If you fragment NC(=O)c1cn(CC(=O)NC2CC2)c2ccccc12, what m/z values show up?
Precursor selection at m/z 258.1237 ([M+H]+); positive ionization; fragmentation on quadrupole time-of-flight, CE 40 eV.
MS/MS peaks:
mz: 77.038, int: 3
mz: 103.054, int: 6
mz: 128.050, int: 5
mz: 129.057, int: 3
mz: 130.066, int: 100
mz: 144.045, int: 10
mz: 173.072, int: 4
